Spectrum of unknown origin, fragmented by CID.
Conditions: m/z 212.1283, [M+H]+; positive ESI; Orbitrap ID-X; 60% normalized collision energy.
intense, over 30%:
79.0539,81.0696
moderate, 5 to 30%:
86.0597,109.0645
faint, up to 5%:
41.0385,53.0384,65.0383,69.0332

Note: [M+H]+ assumed; M = 212.1283 - 1.0073 = 211.1210 Da.
The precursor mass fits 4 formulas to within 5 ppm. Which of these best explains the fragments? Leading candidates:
C11H17NO3 +0.9 ppm, 100%
C9H19F2NS +1.9 ppm, 1%
C8H18FNO4 -4.6 ppm, 0%
Flag: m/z 109.0645 has no C9H19F2NS-derived formula; C11H17NO3 gives C7H9O+.
With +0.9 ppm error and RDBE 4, C11H17NO3 fits the fragments better than the alternatives.
Explained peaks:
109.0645 C7H9O+, loss of C4H9NO2
86.0597 C4H8NO+, loss of C7H10O2
81.0696 C6H9+, loss of C5H9NO3
79.0539 C6H7+, loss of C5H11NO3
53.0384 C4H5+, loss of C7H13NO3
Fragment-to-structure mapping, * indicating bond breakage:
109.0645 *C(=O)C1CCCCC1*
86.0597 *N1CCCC1=O
81.0696 *C1CCCCC1*
79.0539 *C1CCCCC1*
The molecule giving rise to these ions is O=C(O)C1CCCCC1N1CCCC1=O (C11H17NO3).
